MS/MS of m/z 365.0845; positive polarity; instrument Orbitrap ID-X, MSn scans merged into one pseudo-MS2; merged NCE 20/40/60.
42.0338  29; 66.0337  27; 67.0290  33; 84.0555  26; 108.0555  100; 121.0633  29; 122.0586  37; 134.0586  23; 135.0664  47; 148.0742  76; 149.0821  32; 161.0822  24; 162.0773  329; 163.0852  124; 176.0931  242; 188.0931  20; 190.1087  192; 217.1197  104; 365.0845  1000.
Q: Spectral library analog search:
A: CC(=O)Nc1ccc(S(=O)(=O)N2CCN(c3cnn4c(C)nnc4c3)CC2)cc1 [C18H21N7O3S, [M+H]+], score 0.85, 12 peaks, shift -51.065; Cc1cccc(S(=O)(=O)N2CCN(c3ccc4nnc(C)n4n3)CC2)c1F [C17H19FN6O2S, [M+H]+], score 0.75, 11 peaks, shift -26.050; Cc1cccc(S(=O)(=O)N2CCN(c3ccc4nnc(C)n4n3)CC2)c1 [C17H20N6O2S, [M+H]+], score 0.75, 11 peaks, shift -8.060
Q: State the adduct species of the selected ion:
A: [M+H]+
Q: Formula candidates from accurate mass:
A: C14H16N6O2S2 (-1.1 ppm), C21H14ClFN2O (-1.8 ppm), C10H19ClF2N4O4S (-3.1 ppm), C16H17ClN4O2S (+3.2 ppm), C8H13ClF4N8O2 (-3.8 ppm); 77 CHNOPSFCl formulas within 5 ppm
Q: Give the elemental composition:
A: C14H16N6O2S2
Q: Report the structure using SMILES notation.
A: Cc1nnc2cc(N3CCN(S(=O)(=O)c4cccs4)CC3)cnn12
Q: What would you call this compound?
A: 1-{3-METHYL-[1,2,4]TRIAZOLO[4,3-B]PYRIDAZIN-7-YL}-4-(THIOPHENE-2-SULFONYL)PIPERAZINE
